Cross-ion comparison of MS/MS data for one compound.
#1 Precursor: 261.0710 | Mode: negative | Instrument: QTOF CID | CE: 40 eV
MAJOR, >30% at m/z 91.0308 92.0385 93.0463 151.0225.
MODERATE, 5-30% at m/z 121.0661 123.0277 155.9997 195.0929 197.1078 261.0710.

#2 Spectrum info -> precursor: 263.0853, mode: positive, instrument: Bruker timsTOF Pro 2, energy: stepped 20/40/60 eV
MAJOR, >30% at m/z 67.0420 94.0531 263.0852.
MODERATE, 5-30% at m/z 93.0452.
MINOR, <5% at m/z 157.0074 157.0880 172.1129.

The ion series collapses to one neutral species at 262.0783 from 261.0710 as [M-H]-; 262.0780 from 263.0853 as [M+H]+.
Anyone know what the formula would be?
C13H14N2O2S
Assign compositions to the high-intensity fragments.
from the [M-H]- precursor, 151.0225 C8H7OS-; 123.0277 C7H7S-; 93.0463 C5H5N2-; 92.0385 C5H4N2-; 91.0308 C5H3N2-
Any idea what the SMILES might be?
Cc1ccc(S(=O)(=O)Nc2cccnc2)c(C)c1
